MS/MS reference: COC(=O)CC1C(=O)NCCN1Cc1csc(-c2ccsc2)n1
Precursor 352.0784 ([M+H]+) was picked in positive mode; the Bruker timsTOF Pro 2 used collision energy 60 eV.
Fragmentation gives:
-----
70.9953	100
72.9909	7
110.0063	83
112.0021	5
112.0631	5
152.9829	15
179.9940	74
181.9892	9
-----
